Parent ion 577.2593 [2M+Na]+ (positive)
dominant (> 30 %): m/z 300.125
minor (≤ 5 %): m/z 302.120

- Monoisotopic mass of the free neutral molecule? 277.1348
- Identify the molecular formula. C12H23NO4S
- Composition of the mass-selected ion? C24H46N2NaO8S2+
- Assign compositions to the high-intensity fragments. 300.125 C12H23NNaO4S+
- Instrument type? Bruker timsTOF Pro 2
- CE: 20 eV
- Collision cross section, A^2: 233.3
